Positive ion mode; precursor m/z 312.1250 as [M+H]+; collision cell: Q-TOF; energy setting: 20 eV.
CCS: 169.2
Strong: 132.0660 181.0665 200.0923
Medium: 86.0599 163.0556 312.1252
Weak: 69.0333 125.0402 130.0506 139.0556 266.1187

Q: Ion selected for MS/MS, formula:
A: C15H19FNO5+
Q: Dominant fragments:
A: 200.0923 C9H14NO4+, 181.0665 C10H10FO2+, 163.0556 C10H8FO+, 132.0660 C5H10NO3+, 86.0599 C4H8NO+
Q: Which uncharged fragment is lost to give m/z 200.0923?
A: C6H5FO
Q: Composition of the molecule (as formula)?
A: C15H18FNO5
Q: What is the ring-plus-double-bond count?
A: 7
Q: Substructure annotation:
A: carboxylic acid; amide; benzene ring; morpholine; aryl fluoride
Q: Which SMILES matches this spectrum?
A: O=C(O)C1COCCN1C(=O)CCCOc1ccccc1F
